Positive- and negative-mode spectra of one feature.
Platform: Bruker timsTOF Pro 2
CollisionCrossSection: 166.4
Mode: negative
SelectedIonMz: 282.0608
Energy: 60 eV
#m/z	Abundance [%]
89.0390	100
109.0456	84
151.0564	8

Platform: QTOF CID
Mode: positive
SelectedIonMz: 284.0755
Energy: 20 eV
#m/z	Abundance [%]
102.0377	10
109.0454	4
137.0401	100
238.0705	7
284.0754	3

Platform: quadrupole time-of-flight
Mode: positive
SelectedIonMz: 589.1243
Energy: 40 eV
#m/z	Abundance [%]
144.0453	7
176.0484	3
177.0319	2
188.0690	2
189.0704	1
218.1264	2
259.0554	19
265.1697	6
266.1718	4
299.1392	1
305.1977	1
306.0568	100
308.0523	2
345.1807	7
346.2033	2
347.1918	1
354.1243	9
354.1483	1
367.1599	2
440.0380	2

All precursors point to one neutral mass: 283.0681 from 282.0608 as [M-H]-, 283.0682 from 284.0755 as [M+H]+, 283.0675 from 589.1243 as [2M+Na]+.
Based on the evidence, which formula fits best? C13H14FNO3S
Product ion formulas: from the [M+H]+ precursor, 238.0705 C12H13FNOS+, 137.0401 C8H6FO+, 109.0454 C7H6F+, 102.0377 C4H8NS+
Name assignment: 3-(3-fluoro-4-methylbenzamido)thiolane-3-carboxylic acid
Compound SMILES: Cc1ccc(C(=O)NC2(C(=O)O)CCSC2)cc1F
